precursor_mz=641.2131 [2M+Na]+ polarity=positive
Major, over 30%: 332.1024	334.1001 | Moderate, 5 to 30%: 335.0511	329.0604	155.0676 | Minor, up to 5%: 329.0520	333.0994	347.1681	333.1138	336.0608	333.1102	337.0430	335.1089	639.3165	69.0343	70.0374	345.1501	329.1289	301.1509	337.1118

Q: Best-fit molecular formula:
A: C16H20ClNO3
Q: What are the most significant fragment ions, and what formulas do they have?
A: 332.1024 C16H20ClNNaO3+
Q: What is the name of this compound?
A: 2-(2-chlorofuran-3-carbonyl)-1-(oxan-4-yl)-2-azaspiro[3.3]heptane
Q: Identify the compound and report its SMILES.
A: O=C(c1ccoc1Cl)N1CC2(CCC2)C1C1CCOCC1
Q: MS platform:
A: Bruker timsTOF Pro 2
Q: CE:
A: 20/40/60 eV combined
Q: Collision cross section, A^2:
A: 241.4
